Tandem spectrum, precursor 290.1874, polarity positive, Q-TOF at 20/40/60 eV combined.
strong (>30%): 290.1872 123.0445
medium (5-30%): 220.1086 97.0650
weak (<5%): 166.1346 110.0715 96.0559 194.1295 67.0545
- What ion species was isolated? [M+H]+
- Give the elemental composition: C16H23N3O2
- Give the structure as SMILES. c1(C)occ(C)c1C(=O)Nc1cnn(CCC(C)C)c1C
